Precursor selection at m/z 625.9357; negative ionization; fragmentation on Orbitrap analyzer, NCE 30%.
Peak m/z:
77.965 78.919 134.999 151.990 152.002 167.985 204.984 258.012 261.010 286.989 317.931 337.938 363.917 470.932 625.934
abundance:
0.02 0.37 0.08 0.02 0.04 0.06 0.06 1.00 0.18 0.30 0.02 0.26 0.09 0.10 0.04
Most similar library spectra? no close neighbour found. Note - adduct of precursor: [M-H]-. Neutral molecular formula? C24H17BrCl2FN3O5S. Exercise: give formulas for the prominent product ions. 134.999 C3H5NO3S-, 78.919 Br-. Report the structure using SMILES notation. CCC(=O)NS(=O)(=O)c1ccc(NC(=O)Cc2ccc(Br)c(Oc3cc(Cl)cc(C#N)c3)c2F)c(Cl)c1. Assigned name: Elsulfavirine.
